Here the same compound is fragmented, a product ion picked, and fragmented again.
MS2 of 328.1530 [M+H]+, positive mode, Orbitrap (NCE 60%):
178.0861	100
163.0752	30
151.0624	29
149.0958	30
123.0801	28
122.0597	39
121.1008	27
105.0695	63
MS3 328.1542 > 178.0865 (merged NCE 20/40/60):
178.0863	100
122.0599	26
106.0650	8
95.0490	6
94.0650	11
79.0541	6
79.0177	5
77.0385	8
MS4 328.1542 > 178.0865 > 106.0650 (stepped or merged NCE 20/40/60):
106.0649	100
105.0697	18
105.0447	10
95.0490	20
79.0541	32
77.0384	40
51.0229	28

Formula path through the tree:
C19H22NO4+ -(C9H10O2)-> C10H12NO2+ -(C3H4O2)-> C7H8N+
{"formula": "C19H21NO4", "smiles": "Cc1cc(C)cc(OC(C)C(=O)Nc2ccc3c(c2)OCCO3)c1"}
